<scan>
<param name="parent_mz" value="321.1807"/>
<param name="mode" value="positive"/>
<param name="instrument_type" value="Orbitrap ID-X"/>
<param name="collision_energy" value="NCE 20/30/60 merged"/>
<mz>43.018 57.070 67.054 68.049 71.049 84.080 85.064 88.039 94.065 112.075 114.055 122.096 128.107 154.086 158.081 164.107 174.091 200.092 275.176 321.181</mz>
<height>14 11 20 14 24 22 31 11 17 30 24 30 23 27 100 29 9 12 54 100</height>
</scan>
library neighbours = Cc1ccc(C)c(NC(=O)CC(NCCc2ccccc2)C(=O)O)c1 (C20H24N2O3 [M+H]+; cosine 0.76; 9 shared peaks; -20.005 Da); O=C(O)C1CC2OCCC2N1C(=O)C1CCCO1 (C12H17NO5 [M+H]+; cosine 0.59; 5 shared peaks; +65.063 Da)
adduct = [M+H]+
candidate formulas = C15H26F2N2OS (+0.1 ppm), C17H24N2O4 (-0.6 ppm), C17H30ClFS (-2.0 ppm), C14H25FN2O5 (-4.1 ppm), C10H21F5N6 (-4.3 ppm); 14 CHNOPSFCl formulas within 5 ppm
formula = C17H24N2O4
rdbe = 7
smiles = C1CCC(CNC(CC(=O)Nc2ccccc2CC)C(=O)O)O1
name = 4-(2-ethylanilino)-4-oxo-2-(oxolan-2-ylmethylamino)butanoic acid
